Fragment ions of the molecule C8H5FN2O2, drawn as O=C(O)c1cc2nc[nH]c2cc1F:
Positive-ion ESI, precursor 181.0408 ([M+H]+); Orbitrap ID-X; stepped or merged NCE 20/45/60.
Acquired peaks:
181.041 999 C8H6FN2O2+
83.029 224
110.040 214
137.051 182 C7H6FN2+
135.035 131 C7H4FN2+
90.033 94
117.044 61 C7H5N2+
63.023 36
